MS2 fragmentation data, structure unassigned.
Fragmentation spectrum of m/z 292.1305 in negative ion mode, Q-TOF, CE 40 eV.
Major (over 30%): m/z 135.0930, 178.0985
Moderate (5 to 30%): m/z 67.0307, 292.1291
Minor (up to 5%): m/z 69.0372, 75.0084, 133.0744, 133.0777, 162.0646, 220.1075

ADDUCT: [M-H]-
NEUTRAL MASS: 293.1376
PRECURSOR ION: C14H18N3O4-
FRAGMENTS: 178.0985 C9H12N3O-, 135.0930 C8H11N2-, 67.0307 C3H3N2-
FORMULA: C14H19N3O4
RDBE: 7
SMILES: O=C(NC1CCOC1C(=O)O)c1ccn(C2CCCC2)n1
